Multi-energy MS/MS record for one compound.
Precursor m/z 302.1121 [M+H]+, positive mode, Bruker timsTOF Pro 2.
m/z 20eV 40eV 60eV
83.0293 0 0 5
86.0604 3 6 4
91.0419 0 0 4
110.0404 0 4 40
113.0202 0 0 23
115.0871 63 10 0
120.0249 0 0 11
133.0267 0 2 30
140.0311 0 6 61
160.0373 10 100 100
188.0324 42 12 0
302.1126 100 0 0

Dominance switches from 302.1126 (C13H15F3N3O2+) to 160.0373 (C7H5F3N+) across the collision energy range.
- Major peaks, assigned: 188.0324 C8H5F3NO+; 160.0373 C7H5F3N+; 140.0311 C7H4F2N+; 120.0249 C7H3FN+; 115.0871 C5H11N2O+; 113.0202 C6H3F2+; 110.0404 C6H5FN+
- Formula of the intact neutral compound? C13H14F3N3O2
- Write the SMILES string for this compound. CC1(C(N)=O)CN(C(=O)Cc2cccc(C(F)(F)F)n2)C1
- What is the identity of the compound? 3-methyl-1-{2-[6-(trifluoromethyl)pyridin-2-yl]acetyl}azetidine-3-carboxamide
